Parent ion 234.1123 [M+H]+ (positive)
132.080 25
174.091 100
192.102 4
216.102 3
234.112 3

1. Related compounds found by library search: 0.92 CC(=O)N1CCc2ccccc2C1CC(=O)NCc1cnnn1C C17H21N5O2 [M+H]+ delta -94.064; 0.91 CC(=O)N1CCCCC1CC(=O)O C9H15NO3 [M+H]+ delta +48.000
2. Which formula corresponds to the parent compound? C13H15NO3
3. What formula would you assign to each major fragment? 192.102 C11H14NO2+; 174.091 C11H12NO+; 132.080 C9H10N+
4. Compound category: Tetrahydroisoquinolines
5. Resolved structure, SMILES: CC(=O)N1CCc2ccccc2C1CC(=O)O
6. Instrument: Orbitrap ID-X
7. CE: NCE 20
